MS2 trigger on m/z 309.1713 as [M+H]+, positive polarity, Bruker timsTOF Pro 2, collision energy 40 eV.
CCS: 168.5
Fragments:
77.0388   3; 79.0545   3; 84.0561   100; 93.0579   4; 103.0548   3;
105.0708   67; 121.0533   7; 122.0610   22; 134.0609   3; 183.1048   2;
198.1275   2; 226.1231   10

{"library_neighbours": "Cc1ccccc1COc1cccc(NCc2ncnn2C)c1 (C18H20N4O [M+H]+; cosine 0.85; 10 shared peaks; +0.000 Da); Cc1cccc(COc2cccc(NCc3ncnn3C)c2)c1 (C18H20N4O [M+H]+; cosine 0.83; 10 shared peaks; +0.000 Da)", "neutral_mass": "308.1637", "formula": "C18H20N4O", "diagnostic_ions": "77.0388 = phenyl", "smiles": "Cc1ccccc1COc1cccc(NCc2nncn2C)c1"}
